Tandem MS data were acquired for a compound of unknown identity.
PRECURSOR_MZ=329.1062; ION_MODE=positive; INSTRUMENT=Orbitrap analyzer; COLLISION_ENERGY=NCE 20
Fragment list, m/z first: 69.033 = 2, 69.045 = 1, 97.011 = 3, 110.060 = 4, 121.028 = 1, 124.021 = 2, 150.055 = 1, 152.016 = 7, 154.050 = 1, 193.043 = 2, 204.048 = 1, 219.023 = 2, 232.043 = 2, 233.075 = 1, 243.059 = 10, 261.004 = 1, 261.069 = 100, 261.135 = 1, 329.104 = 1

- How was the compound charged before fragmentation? [M+H]+
- Neutral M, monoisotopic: 328.0994
- Give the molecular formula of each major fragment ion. 261.069 C13H13N2O2S+, 243.059 C13H11N2OS+, 152.016 C7H6NOS+, 110.060 C6H8NO+
- From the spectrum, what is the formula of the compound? C16H16N4O2S
- Double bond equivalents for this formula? 11
- Inferred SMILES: O=C(NCC(c1cccs1)n1cccn1)c1cc(C2CC2)on1
